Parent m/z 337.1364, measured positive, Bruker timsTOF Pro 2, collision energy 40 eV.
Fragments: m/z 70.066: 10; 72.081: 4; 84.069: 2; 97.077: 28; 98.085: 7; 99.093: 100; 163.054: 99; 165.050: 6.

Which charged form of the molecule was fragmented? [M+H]+. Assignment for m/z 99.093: C5H11N2+. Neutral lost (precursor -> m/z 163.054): C7H14N2OS. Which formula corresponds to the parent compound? C12H24N4O3S2. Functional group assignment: amide, tertiary amine, sulfonamide, thioether, piperazine. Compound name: 1-{4-[(4-methylpiperazin-1-yl)sulfonyl]piperazin-1-yl}-2-(methylsulfanyl)ethan-1-one. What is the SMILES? CSCC(=O)N1CCN(S(=O)(=O)N2CCN(C)CC2)CC1.
